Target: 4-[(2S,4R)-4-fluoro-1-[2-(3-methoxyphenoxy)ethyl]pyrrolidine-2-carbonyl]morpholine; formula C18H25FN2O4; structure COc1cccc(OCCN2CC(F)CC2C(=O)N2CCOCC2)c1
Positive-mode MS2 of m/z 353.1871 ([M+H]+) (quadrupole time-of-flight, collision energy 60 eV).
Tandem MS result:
+++ > 30 %:
77.0389 91.0545 94.0653 100.0559 108.0570 114.0716 123.0806 151.0758
Collision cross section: 180.0
